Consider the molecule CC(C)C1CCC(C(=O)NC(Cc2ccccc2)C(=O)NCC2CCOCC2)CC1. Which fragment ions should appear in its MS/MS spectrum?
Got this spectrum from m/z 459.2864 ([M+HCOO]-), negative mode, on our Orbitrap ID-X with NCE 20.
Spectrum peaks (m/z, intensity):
strong (>30%): 413.279 244.133 44.998
